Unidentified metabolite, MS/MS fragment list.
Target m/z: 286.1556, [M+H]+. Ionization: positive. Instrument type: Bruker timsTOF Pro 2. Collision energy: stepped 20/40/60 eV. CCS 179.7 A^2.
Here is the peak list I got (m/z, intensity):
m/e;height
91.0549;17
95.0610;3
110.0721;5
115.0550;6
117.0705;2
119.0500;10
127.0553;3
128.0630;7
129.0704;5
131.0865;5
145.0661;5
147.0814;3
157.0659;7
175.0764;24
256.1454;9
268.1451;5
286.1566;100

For [M+H]+ the neutral molecule weighs 286.1556 - 1.0073 = 285.1483.
Even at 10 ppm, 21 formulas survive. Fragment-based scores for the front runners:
C7H21FN7O2P +1.7 ppm, 79%
C16H19N3O2 +2.1 ppm, 100%
C9H16FN9O +7.5 ppm, 79%
m/z 175.0764: C11H11O2+ (C16H19N3O2); unassigned (C9H16FN9O).
Fragment-based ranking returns C16H19N3O2; error = +2.1 ppm, RDBE = 9.
Fragment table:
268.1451 C16H18N3O+, loss of water (H2O)
256.1454 C15H18N3O+, loss of formaldehyde (CH2O)
175.0764 C11H11O2+, loss of C5H9N3
157.0659 C11H9O+, loss of C5H11N3O
129.0704 C10H9+, loss of C6H11N3O2
128.0630 C10H8+, loss of C6H12N3O2
119.0500 C8H7O+, loss of C8H13N3O
115.0550 C9H7+, loss of C7H13N3O2
91.0549 C7H7+, loss of C9H13N3O2; benzyl/tropylium
Solution: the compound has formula C16H19N3O2 and SMILES Cc1n[nH]c(C)c1NC(=O)c1cccc(C2CCOC2)c1.
